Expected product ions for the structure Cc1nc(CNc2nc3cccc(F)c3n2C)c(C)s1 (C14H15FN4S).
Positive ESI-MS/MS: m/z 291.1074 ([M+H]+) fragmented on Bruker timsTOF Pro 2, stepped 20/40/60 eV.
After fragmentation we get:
> 30 %: 126.0378,291.1082,85.0115,166.0782
5–30 %: 151.0547,178.0782
